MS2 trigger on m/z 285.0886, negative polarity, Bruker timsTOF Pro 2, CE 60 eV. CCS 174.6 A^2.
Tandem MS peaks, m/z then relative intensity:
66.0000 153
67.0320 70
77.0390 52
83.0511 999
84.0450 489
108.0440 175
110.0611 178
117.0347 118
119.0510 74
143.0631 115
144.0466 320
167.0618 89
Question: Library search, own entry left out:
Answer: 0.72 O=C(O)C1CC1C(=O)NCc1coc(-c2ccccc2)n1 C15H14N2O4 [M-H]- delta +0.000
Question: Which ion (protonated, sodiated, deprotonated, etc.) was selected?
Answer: [M-H]-
Question: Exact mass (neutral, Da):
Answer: 286.0954
Question: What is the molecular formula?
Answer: C15H14N2O4
Question: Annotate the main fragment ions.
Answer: 144.0466 C9H6NO-, 110.0611 C6H8NO-, 84.0450 C4H6NO-, 83.0511 C5H7O-, 66.0000 C3NO-
Question: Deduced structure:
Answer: O=C(O)C1(C(=O)NCc2coc(-c3ccccc3)n2)CC1
